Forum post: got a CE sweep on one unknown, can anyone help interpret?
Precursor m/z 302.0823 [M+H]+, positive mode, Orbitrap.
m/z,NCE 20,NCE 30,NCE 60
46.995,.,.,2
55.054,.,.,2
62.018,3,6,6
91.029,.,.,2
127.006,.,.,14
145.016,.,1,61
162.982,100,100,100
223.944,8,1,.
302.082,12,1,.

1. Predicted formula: C13H17Cl2N3O
2. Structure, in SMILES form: O=C(Nc1cc(Cl)nc(Cl)c1)NC1CCCCCC1
